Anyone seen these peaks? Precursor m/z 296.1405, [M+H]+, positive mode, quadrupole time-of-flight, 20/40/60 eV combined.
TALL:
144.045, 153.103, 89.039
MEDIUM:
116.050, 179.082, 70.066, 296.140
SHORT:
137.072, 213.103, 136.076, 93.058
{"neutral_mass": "295.1321", "precursor_ion": "C17H18N3O2+", "fragments": "153.103 C8H13N2O+; 144.045 C9H6NO+; 116.050 C8H6N+", "diagnostic_ions": "70.066 = pyrrolinium (proline/pyrrolidine immonium)", "formula": "C17H17N3O2", "rdbe": "11", "groups": "amide; benzene ring; indole; pyrrolidine", "smiles": "Cc1cc(C2CCCN2C(=O)c2cc3ccccc3[nH]2)no1"}
